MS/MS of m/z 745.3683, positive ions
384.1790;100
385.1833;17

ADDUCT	[2M+Na]+
FORMULA	C20H27NO5
PRECURSOR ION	C40H54N2NaO10+
RDBE	8
INSTRUMENT	Bruker timsTOF Pro 2
COLLISION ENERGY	40 eV
CCS	260.1
